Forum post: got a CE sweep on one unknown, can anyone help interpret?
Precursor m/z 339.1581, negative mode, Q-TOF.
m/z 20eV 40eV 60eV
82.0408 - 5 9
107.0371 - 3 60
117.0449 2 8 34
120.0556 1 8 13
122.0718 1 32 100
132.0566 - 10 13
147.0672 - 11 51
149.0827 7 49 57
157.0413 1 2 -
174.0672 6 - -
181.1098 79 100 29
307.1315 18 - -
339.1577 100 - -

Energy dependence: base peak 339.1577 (C17H19N6O2-) at low CE -> 122.0718 (C6H8N3-) at high CE.
1. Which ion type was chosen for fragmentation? [M-H]-
2. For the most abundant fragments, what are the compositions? 307.1315 C16H15N6O-; 181.1098 C8H13N4O-; 149.0827 C7H9N4-; 147.0672 C7H7N4-; 132.0566 C7H6N3-; 122.0718 C6H8N3-; 120.0556 C6H6N3-; 117.0449 C7H5N2-
3. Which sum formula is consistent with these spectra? C17H20N6O2
4. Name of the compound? 2-(1H-indazol-1-yl)-1-[(2S,4R)-4-methoxy-2-(3-methyl-1H-1,2,4-triazol-5-yl)pyrrolidin-1-yl]ethan-1-one
5. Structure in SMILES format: COC1CC(c2nc(C)n[nH]2)N(C(=O)Cn2ncc3ccccc32)C1
